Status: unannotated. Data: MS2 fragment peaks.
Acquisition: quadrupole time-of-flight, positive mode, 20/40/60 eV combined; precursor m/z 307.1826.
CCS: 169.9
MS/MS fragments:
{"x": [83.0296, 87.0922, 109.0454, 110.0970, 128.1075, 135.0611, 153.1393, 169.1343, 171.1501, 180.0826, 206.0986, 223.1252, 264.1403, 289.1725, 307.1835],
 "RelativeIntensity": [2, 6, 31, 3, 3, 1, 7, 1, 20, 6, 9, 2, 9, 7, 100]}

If [M+H]+ is correct, the neutral compound is 307.1826 - 1.0073 = 306.1753 Da.
Exam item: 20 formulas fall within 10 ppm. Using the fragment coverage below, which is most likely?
C10H23FN8S +0.9 ppm, 45%
C17H23FN2O2 +3.2 ppm, 100%
C10H20F2N8O +8.2 ppm, 78%
C12H21F3N6 -8.7 ppm, 45%
C12H26N4O3S +9.0 ppm, 53%
Of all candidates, C17H23FN2O2 explains the product ions best (+3.2 ppm, RDBE 7).
Given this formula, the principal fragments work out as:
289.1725 C17H22FN2O+, loss of water (H2O)
264.1403 C15H19FNO2+, loss of C2H5N
206.0986 C12H13FNO+, loss of C5H11NO
180.0826 C10H11FNO+, loss of C7H13NO
171.1501 C9H19N2O+, loss of C8H5FO
153.1393 C9H17N2+, loss of C8H7FO2
128.1075 C7H14NO+, loss of C10H10FNO
109.0454 C7H6F+, loss of C10H18N2O2; fluorobenzyl
87.0922 C4H11N2+, loss of C13H13FO2
Substructure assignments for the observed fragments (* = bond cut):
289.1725 *C1CCCC1N1CCN(C(=O)Cc2cccc(F)c2)CC1
206.0986 *CCN(CC*)C(=O)Cc1cccc(F)c1
171.1501 *N1CCN(C2CCCC2O)CC1
153.1393 *C1CCCC1N1CCN(*)CC1
Verdict: O=C(Cc1cccc(F)c1)N1CCN(C2CCCC2O)CC1 (formula C17H23FN2O2).
